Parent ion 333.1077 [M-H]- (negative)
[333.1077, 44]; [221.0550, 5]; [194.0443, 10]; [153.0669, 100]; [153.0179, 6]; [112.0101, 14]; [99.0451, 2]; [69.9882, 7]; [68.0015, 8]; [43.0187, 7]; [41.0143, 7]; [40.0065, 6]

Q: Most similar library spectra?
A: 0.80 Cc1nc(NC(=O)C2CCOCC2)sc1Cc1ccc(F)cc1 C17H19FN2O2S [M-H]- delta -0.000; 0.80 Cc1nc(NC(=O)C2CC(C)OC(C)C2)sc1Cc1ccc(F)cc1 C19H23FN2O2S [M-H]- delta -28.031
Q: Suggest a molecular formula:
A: C17H19FN2O2S
Q: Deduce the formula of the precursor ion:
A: C17H18FN2O2S-
Q: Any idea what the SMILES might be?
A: Cc1nc(NC(=O)C2CCCOC2)sc1Cc1ccc(F)cc1
Q: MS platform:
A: Orbitrap ID-X, MSn scans merged into one pseudo-MS2
Q: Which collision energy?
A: NCE 20/40/45/60 merged
